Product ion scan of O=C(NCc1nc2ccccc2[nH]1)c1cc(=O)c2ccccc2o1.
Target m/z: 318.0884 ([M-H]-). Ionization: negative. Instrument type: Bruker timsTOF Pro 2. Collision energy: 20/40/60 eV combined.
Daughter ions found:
{318.0892, 48} / {172.0521, 100} / {145.0295, 36} / {144.0578, 3} / {117.0462, 6} / {101.0396, 5} / {77.0402, 3}
CCS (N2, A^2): 177.3
